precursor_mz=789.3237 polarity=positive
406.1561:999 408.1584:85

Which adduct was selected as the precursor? [2M+Na]+. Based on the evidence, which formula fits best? C21H25N3O2S. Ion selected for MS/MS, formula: C42H50N6NaO4S2+. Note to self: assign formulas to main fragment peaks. 406.1561 C21H25N3NaO2S+. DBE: 11. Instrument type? Bruker timsTOF Pro 2. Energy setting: 40 eV. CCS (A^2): 269.9.
